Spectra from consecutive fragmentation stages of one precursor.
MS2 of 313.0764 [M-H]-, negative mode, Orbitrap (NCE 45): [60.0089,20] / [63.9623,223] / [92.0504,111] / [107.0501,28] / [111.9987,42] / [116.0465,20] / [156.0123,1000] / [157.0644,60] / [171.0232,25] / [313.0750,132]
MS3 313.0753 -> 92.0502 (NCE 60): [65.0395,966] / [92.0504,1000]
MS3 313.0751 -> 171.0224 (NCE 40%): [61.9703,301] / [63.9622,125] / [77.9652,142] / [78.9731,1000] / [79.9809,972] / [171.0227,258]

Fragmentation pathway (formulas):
C15H13N4O2S- -(C9H7N3O2S)-> C6H6N-
C15H13N4O2S- -(C9H6N2)-> C6H7N2O2S-
FORMULA	C15H14N4O2S
CLASS	Pyrazoles
SMILES	Nc1ccc(S(=O)(=O)Nc2ccnn2-c2ccccc2)cc1
NAME	sulfaphenazole
